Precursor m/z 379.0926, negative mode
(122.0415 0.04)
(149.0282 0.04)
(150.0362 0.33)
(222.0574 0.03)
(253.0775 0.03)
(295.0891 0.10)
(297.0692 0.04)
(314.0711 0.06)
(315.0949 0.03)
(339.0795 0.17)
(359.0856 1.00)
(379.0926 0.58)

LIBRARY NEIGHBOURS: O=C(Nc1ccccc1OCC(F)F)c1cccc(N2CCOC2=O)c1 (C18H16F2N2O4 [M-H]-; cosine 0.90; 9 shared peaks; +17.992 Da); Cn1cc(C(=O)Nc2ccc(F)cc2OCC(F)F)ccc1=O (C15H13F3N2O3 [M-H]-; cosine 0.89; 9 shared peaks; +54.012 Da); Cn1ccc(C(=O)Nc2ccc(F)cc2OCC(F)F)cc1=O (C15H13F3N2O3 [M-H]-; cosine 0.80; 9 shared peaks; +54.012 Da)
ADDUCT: [M-H]-
FORMULA: C18H15F3N2O4
NAME: N-[2-(2,2-difluoroethoxy)-4-fluorophenyl]-3-(2-oxo-1,3-oxazolidin-3-yl)benzamide
SMILES: O(CC(F)F)c1cc(F)ccc1NC(=O)c1cccc(N2CCOC2=O)c1
INSTRUMENT: Bruker timsTOF Pro 2
COLLISION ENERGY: 20 eV
CCS: 184.3
